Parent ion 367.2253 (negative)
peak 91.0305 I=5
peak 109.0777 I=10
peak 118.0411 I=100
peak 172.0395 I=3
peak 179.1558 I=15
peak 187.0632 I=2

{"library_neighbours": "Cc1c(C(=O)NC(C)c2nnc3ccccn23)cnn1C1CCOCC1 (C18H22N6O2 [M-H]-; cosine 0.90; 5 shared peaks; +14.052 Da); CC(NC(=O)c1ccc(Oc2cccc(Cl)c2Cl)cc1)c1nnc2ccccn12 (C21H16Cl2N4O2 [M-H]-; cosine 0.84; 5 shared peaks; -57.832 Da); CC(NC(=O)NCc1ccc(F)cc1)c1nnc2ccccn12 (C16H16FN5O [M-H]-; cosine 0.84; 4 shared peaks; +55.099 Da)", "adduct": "[M-H]-", "neutral_mass": "368.2325", "formula": "C20H28N6O", "smiles": "CC(C)CCn1ncc(C(=O)NC(C)c2nnc3ccccn23)c1C(C)C", "instrument": "Bruker timsTOF Pro 2", "collision_energy": "40 eV", "ccs": "197.8"}
